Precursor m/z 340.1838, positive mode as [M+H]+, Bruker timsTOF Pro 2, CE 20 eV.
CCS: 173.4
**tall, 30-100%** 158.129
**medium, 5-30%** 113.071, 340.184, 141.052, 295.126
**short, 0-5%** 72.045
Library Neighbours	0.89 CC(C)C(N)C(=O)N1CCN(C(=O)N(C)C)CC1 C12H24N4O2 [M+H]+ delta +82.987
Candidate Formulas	C12H21N9O3 (-0.6 ppm), C17H23F2N3O2 (+2.0 ppm), C10H26N7O4P (-5.5 ppm), C14H27F2N3O2S (-7.9 ppm), C22H23F2N (-9.8 ppm); 33 CHNOPSFCl formulas within 10 ppm
Formula	C17H23F2N3O2
Fragments	295.126 C15H17F2N2O2+, 158.129 C7H16N3O+, 141.052 C8H7F2+, 113.071 C5H9N2O+, 72.045 C3H6NO+
Smiles	CC(CC(=O)N1CCN(C(=O)N(C)C)CC1)c1ccc(F)cc1F
